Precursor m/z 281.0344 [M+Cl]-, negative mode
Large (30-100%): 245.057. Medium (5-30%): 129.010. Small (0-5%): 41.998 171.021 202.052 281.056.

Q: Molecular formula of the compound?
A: C9H11FN2O5
Q: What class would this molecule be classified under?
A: Nucleosides, nucleotides, and analogues > 5-deoxyribonucleosides
Q: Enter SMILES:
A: O=c1[nH]c(=O)n(C2OC(C)C(O)C2O)cc1F
Q: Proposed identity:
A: doxifluridine
Q: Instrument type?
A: Orbitrap ID-X
Q: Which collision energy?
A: merged NCE 15/20/60
